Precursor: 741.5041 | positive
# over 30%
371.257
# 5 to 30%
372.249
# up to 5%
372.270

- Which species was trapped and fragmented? [2M+H]+
- Monoisotopic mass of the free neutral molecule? 370.2481
- Predicted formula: C20H30N6O
- Fragmentation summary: 371.257 C20H31N6O+
- Instrument: Bruker timsTOF Pro 2
- Which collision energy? 20 eV
- Collision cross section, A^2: 268.5
